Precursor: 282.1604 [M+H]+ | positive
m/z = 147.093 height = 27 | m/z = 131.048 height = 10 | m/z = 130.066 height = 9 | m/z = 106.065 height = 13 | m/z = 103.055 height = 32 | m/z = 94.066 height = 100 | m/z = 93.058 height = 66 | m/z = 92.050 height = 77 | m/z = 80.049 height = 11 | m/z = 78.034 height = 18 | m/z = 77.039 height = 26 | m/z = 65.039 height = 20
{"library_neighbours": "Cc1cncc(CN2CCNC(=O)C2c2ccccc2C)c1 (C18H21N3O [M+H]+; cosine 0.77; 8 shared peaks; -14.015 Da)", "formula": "C17H19N3O", "fragments": "147.093 C9H11N2+, 106.065 C7H8N+, 103.055 C8H7+, 94.066 C6H8N+, 93.058 C6H7N+, 92.050 C6H6N+, 78.034 C5H4N+, 77.039 C6H5+", "diagnostic_ions": "77.039 = phenyl", "smiles": "O=C1CC(c2ccccc2)N(Cc2cccnc2)CCN1", "instrument": "Bruker timsTOF Pro 2", "collision_energy": "60 eV", "ccs": "165.2"}
